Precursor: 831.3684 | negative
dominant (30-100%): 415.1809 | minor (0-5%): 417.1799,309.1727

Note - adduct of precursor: [2M-H]-
Neutral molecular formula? C21H28N4O3S
Top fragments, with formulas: 415.1809 C21H27N4O3S-
RDBE: 10
What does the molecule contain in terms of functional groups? amide; sulfonamide; benzene ring; piperidine; pyrazole
Candidate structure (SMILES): C1CC(C(=O)Nc2c3c(nn2-c2ccccc2)CCC3)CCN1S(=O)(=O)CCC
Name: N-{2-phenyl-2H,4H,5H,6H-cyclopenta[c]pyrazol-3-yl}-1-(propane-1-sulfonyl)piperidine-4-carboxamide
Which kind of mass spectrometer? Bruker timsTOF Pro 2
Which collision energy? 40 eV
Collision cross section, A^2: 280.0
